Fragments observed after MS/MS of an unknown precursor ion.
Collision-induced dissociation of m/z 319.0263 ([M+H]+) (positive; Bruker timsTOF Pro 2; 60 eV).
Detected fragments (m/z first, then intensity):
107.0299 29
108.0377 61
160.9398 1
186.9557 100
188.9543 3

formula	C12H13BrF2N2O
smiles	c1(CN2CC(F)CC2C(N)=O)ccc(Br)c(F)c1
